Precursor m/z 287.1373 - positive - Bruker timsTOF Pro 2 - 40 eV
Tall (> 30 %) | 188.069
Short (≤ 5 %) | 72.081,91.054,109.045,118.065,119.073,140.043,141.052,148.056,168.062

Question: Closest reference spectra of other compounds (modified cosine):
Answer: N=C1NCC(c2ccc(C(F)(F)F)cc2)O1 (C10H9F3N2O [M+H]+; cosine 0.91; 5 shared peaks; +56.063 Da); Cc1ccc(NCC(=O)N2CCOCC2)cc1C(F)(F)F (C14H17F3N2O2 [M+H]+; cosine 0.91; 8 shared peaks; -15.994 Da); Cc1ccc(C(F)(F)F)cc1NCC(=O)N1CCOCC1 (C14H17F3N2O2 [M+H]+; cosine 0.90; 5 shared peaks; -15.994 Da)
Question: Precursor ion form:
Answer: [M+H]+
Question: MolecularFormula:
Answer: C14H17F3N2O
Question: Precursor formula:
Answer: C14H18F3N2O+
Question: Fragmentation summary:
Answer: 188.069 C9H9F3N+; 168.062 C9H8F2N+; 148.056 C9H7FN+; 72.081 C4H10N+
Question: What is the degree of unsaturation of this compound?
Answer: 6
Question: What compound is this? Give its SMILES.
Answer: C(c1cccc(NCC(=O)N(C)C2CC2)c1)C(F)(F)F
